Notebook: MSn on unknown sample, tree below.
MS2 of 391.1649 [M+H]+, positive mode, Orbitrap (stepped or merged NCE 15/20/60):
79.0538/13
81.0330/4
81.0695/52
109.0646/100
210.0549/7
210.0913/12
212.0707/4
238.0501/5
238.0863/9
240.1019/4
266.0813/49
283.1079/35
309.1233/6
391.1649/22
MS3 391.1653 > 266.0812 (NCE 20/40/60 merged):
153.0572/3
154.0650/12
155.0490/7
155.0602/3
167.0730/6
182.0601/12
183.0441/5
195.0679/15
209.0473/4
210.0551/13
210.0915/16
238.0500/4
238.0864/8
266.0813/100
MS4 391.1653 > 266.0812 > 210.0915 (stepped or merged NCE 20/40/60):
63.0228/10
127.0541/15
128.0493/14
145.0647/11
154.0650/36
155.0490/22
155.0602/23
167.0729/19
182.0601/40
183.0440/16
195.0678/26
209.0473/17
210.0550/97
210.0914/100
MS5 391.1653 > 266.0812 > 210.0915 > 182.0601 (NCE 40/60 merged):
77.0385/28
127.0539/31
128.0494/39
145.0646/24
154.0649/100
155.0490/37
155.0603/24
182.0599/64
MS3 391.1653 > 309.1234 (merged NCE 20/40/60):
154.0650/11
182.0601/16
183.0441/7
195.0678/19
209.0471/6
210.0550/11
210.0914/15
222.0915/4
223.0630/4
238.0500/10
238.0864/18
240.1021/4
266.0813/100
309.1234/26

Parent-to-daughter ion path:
C23H23N2O4+ -(C7H11NO)-> C16H12NO3+ -(C2O2)-> C14H12NO+ -(C2H4)-> C12H8NO+
C23H23N2O4+ -(C5H6O)-> C18H17N2O3+
What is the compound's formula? C23H22N2O4. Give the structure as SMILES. CCN1C(=O)c2ccccc2Oc2ccc(C(=O)NC(C)Cc3ccco3)cc21. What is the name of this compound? 10-ETHYL-N-[1-(2-FURYL)-2-PROPANYL]-11-OXO-10,11-DIHYDRODIBENZO[B,F][1,4]OXAZEPINE-8-CARBOXAMIDE.
